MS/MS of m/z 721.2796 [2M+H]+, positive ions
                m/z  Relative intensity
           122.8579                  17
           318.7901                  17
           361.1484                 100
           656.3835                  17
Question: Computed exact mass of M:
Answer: 360.1353
Question: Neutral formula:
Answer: C18H21ClN4O2
Question: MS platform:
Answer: Bruker timsTOF Pro 2
Question: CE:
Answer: 60 eV
Question: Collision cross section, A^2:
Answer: 242.5
